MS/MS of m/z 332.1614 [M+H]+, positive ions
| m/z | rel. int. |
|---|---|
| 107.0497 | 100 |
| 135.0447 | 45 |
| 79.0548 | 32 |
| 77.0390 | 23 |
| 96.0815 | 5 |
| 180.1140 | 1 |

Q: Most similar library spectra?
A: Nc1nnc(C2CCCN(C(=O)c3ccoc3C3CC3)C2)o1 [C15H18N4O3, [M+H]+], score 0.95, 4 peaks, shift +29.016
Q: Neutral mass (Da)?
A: 331.1532
Q: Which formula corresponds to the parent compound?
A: C17H21N3O4
Q: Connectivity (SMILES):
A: Cc1noc(CC2(O)CCCN(C(=O)c3ccoc3C3CC3)C2)n1
Q: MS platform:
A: Bruker timsTOF Pro 2
Q: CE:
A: 40 eV
Q: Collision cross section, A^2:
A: 175.8
